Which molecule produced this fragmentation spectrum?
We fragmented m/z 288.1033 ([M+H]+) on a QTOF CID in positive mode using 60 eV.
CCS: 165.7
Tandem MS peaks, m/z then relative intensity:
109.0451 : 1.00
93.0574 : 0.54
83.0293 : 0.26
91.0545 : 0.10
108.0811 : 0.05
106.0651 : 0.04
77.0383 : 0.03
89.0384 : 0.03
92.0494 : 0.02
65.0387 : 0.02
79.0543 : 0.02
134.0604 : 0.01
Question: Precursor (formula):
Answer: C16H15FNO3+
Question: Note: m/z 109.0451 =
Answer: C7H6F+
Question: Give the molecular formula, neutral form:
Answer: C16H14FNO3
Question: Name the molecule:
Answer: 4-[2-(2-fluorophenyl)acetamido]-3-methylbenzoic acid
Question: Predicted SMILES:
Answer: Cc1cc(C(=O)O)ccc1NC(=O)Cc1ccccc1F
